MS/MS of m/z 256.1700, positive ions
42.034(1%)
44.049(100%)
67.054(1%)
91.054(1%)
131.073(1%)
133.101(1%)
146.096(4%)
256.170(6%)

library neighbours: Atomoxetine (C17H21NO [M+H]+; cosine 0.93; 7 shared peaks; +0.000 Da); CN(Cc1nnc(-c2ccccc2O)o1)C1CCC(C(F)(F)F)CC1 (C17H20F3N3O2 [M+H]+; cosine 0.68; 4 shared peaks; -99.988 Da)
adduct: [M+H]+
formula: C17H21NO
fragments: 146.096 C10H12N+
instrument: Orbitrap ID-X
collision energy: 45% (normalized)
